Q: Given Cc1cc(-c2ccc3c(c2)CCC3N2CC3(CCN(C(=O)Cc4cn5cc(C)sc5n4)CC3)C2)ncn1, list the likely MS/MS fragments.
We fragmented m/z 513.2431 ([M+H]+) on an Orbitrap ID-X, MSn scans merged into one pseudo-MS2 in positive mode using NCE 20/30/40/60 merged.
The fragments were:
strong (30-100%): 127.1230, 209.1077
medium (5-30%): 151.0326, 305.1434, 335.2232, 179.0276, 115.0543, 98.0965
weak (0-5%): 66.0338, 141.0700, 167.0731, 168.0809
